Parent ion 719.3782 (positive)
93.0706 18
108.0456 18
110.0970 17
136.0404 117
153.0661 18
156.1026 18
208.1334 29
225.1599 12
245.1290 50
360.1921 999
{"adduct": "[2M+H]+", "formula": "C19H25N3O4", "rdbe": "9", "groups": "amide; methoxy; piperidine; pyrrolidine", "smiles": "COC1(C(=O)NC2CC3CCC(C2)N3C(=O)c2conc2C2CC2)CC1", "instrument": "Bruker timsTOF Pro 2", "collision_energy": "20/40/60 eV combined", "ccs": "260.9"}
